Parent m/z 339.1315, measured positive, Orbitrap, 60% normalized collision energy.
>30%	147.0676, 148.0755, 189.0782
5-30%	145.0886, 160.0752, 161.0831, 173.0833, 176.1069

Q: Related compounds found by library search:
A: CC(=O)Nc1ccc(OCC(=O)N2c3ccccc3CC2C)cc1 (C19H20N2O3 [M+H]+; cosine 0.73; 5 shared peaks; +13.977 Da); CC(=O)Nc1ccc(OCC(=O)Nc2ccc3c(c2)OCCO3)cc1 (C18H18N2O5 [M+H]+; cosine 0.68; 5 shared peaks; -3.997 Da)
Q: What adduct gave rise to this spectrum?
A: [M+Na]+
Q: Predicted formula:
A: C17H20N2O4
Q: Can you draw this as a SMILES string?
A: COc1cccc2c1N(C(=O)COCc1cc(C)on1)CCC2
